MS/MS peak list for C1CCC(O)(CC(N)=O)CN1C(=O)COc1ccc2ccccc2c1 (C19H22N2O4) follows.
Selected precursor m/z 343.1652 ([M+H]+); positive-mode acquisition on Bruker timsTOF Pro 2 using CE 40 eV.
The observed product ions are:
+++ (30-100%): [96.0814 [C6H10N+] 127.0549 [C10H7+] 129.0706 [C10H9+] 136.0763 [C8H10NO+] 138.0919 [C8H12NO+] 153.1030 [C8H13N2O+] 157.0655 [C11H9O+] 165.0790 [C9H11NO2+]]
Ion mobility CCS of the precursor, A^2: 175.0
